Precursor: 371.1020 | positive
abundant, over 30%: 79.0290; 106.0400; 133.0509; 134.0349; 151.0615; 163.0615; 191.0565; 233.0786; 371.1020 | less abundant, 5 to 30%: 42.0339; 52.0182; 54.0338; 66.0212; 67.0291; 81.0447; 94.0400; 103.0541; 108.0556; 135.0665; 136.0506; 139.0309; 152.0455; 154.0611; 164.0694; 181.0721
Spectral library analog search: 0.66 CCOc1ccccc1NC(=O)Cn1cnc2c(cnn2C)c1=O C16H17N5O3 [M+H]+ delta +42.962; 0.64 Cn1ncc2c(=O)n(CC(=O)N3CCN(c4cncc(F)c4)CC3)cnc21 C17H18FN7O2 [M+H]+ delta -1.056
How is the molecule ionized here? [M+H]+
Q: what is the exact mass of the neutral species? 370.0945
Chemical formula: C17H15ClN6O2
Groups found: benzene ring; imidazole; pyrimidine; aryl chloride
Any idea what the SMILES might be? Cn1cnc2ncn(Cc3nc(CCc4ccc(Cl)cc4)no3)c(=O)c21
Instrument: Orbitrap ID-X, MSn scans merged into one pseudo-MS2
Collision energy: stepped or merged NCE 20/40/45/60
